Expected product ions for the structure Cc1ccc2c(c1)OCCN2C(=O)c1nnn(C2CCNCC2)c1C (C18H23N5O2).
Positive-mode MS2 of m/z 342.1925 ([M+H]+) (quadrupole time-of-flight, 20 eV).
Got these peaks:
#m/z	I
82.067	0.086
84.082	0.217
190.088	0.115
216.102	0.076
231.114	1.000
259.120	0.084
286.192	0.038
342.194	0.308
Collision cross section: 190.3
